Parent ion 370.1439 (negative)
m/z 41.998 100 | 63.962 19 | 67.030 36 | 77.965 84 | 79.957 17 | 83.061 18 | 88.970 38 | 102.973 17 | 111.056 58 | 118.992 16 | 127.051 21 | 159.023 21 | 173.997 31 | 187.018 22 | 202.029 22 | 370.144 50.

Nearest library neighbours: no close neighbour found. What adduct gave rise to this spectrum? [M-H]-. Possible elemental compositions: C15H27ClFNO6 (+0.2 ppm), C16H25N3O5S (-0.8 ppm), C19H21F4NO2 (+0.9 ppm), C11H24Cl2FN9 (-1.1 ppm), C16H31ClFNOS2 (-2.1 ppm); 38 CHNOPSFCl formulas within 5 ppm. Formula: C16H25N3O5S. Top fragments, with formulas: 173.997 C4H4N3O3S-, 111.056 C5H7N2O-, 77.965 NO2S-, 67.030 C3H3N2-, 41.998 CNO-. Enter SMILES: C1C(CC(=O)NS(=O)(=O)c2cnn3c2OCCC3)CCOC1C(C)C. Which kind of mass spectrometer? Orbitrap ID-X. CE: 45% (normalized).
